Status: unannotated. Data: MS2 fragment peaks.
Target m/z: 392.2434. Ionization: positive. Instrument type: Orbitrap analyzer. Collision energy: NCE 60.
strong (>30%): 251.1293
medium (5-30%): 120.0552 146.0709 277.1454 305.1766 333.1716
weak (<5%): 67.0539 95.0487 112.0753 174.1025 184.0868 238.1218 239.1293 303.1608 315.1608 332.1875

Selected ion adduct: [M+H]+. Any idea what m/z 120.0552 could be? C6H6N3+. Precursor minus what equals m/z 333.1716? C3H9N. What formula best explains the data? C23H29N5O. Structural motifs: amide, aniline nitrogen, benzene ring, piperidine, pyrazole. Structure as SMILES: Cc1ccc(-c2cc3c(N4CCC(C(=O)NC(C)C)CC4)nccn3n2)c(C)c1. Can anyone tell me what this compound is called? 1-[2-(2,4-DIMETHYLPHENYL)PYRAZOLO[1,5-A]PYRAZIN-4-YL]-N-(PROPAN-2-YL)PIPERIDINE-4-CARBOXAMIDE.
